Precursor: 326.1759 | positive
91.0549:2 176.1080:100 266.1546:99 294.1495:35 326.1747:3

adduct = [M+H]+
formula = C20H23NO3
fragments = 294.1495 C19H20NO2+; 266.1546 C18H20NO+; 176.1080 C11H14NO+
neutral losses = CH4O (methanol) to 294.1495
groups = amide; methoxy; benzene ring
smiles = COc1ccc2c(c1)CCN(C(=O)C(OC)c1ccccc1)CC2
instrument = Bruker timsTOF Pro 2
collision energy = 20 eV
ccs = 173.0
